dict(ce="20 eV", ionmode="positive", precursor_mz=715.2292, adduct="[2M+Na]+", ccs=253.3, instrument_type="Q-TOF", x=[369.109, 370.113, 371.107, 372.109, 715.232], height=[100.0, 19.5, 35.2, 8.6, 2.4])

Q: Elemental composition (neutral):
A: C17H19ClN4O2
Q: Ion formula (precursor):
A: C34H38Cl2N8NaO4+
